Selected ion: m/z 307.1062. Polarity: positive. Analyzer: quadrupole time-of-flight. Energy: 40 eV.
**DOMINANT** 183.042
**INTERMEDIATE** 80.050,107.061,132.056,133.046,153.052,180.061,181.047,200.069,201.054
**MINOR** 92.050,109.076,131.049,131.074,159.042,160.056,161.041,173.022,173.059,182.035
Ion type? [M+H]+
Can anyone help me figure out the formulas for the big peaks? 200.069 C10H9F3N+; 183.042 C10H6F3+; 180.061 C10H8F2N+; 80.050 C5H6N+
Assigned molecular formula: C16H13F3N2O
Detected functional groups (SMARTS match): amide, nitrile, benzene ring, trifluoromethyl, alkyne
Annotation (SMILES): N#CC1(CC(=O)NCC#Cc2ccc(C(F)(F)F)cc2)CC1
